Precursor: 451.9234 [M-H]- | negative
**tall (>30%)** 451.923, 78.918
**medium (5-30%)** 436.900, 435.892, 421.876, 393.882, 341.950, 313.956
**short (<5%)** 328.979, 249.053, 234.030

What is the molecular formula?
C16H13Br2N3O3
Major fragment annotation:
436.900 C15H9Br2N3O3-, 393.882 C13H6Br2N3O2-, 78.918 Br-
Losses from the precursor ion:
CH3 (a methyl radical) to 436.900
Likely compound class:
Benzodiazines
Which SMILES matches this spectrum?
COc1cc2ncnc(Nc3cc(Br)c(O)c(Br)c3)c2cc1OC
Molecule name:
WHI-P97
Which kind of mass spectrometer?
Orbitrap ID-X, MSn scans merged into one pseudo-MS2
Which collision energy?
NCE 20/40/45/60 merged
